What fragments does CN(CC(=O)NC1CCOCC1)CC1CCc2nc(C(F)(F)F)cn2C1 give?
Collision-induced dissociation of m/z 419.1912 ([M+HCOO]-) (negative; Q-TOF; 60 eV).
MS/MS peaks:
| m/z | rel. int. |
|---|---|
| 148.025 | 100 |
| 161.033 | 20 |
| 203.080 | 14 |
| 246.120 | 12 |
| 126.022 | 9 |
| 208.086 | 7 |
| 201.064 | 7 |
| 180.069 | 5 |
| 159.094 | 4 |
| 298.140 | 4 |
| 220.087 | 4 |
| 246.125 | 3 |
| 228.078 | 3 |
| 233.086 | 3 |
| 272.097 | 3 |
| 154.055 | 3 |
| 218.075 | 3 |
| 255.161 | 3 |
| 201.111 | 2 |
| 234.106 | 2 |
Ion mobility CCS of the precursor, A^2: 198.8
